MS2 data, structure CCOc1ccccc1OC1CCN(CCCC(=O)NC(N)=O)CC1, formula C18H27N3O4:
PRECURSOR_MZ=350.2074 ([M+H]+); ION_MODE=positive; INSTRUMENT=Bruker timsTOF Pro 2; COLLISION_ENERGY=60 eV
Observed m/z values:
30-100%: m/z 86.060 [C4H8NO+] / 98.097 [C6H12N+]
5-30%: m/z 69.993 [C2NO2+] / 70.029 [C3H4NO+] / 70.065 [C4H8N+] / 82.065 [C5H8N+] / 84.081 [C5H10N+] / 96.081 [C6H10N+] / 98.060 [C5H8NO+] / 112.039 [C5H6NO2+] / 112.112 [C7H14N+] / 124.112 [C8H14N+]
0-5%: m/z 68.050 [C4H6N+] / 69.033 [C4H5O+] / 105.070 [C8H9+] / 110.059 [C6H8NO+] / 110.097 [C7H12N+] / 111.104 [C7H13N+]
